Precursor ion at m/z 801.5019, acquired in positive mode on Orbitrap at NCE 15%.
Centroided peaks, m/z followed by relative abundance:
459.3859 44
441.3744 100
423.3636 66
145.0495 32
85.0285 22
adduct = [M+H]+
formula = C42H72O14
np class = Terpenoids / Triterpenoids / Cucurbitane triterpenoids
groups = alcohol, glycoside, steroid-type tetracycle
smiles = CC(CCC(OC1OC(CO)C(O)C(O)C1O)C(C)(C)O)C1CCC2(C)C3CC=C4C(CCC(OC5OC(CO)C(O)C(O)C5O)C4(C)C)C3(C)C(O)CC12C
name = Mogroside IIe
main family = Cucurbitaceae
